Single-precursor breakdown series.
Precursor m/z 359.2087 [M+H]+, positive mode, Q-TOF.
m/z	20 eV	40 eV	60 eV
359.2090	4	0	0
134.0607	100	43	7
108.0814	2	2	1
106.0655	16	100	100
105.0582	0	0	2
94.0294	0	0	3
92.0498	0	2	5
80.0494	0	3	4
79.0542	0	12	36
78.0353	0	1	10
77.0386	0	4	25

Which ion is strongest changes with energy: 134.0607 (C8H8NO+) at the low end, 106.0655 (C7H8N+) at the high end.
{"fragments": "134.0607 C8H8NO+, 106.0655 C7H8N+, 79.0542 C6H7+, 78.0353 C5H4N+, 77.0386 C6H5+", "formula": "C19H26N4O3", "smiles": "c1(C(NC(=O)c2cccn2C2CC2)C2CCOCC2)nc(C(C)C)no1"}
